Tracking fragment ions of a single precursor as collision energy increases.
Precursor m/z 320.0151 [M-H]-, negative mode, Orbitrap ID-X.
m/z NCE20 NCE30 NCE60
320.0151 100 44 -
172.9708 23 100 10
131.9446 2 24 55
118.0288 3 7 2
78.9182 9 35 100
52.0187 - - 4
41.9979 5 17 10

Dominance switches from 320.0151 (C12H11BrN5O-) to 78.9182 (Br-) across the collision energy range.
Question: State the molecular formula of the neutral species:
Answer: C12H12BrN5O
Question: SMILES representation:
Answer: c1ncccc1C=NNC(=O)c1c(Br)c(C)nn1C
